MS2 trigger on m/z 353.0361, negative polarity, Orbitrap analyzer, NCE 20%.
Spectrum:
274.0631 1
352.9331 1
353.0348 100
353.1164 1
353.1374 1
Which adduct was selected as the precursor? [M-H]-
Exact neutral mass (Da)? 354.0441
Which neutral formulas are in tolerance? C15H8FN6O2P (+1.0 ppm), C18H12Cl2N4 (-1.5 ppm), C15H15ClN2O4S (-2.1 ppm), C23H11ClO2 (-3.9 ppm), C15H12ClFN2O5 (+4.2 ppm); 79 CHNOPSFCl formulas within 5 ppm
What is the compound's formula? C15H15ClN2O4S
